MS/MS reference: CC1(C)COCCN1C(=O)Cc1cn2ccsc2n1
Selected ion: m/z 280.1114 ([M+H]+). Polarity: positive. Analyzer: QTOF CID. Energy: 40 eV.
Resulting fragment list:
111.002 (0.077)
137.017 (1.000) C6H5N2S+
164.028 (0.057) C7H6N3S+
165.013 (0.124) C7H5N2OS+
208.055 (0.108) C9H10N3OS+
Ion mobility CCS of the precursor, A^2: 164.5
